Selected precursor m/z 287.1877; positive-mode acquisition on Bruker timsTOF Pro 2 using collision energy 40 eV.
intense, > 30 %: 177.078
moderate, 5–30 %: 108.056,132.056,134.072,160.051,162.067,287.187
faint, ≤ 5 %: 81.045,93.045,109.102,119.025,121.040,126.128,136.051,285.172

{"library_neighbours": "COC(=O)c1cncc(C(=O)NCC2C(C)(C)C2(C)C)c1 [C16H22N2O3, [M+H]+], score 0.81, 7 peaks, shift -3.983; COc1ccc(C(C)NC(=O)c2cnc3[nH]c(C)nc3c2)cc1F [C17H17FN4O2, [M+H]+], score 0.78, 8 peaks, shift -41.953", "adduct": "[M+H]+", "formula": "C16H22N4O", "smiles": "Cc1nnc2ccc(C(=O)NC3C(C)CCCC3C)cn12"}
